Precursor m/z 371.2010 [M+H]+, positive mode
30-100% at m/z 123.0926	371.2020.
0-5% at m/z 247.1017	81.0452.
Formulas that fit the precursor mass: C19H26N6S (-0.7 ppm), C23H27FO3 (-1.9 ppm), C21H26F4O (+4.7 ppm), C18H31ClN4S (-5.6 ppm); 60 CHNOPSFCl formulas within 10 ppm. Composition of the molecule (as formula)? C19H26N6S. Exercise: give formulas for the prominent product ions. 247.1017 C12H15N4S+, 123.0926 C7H11N2+. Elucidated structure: CCCn1cc(CN2CCCN(c3ncnc4scc(C)c34)CC2)cn1. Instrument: Bruker timsTOF Pro 2. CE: 20 eV. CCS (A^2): 182.8.
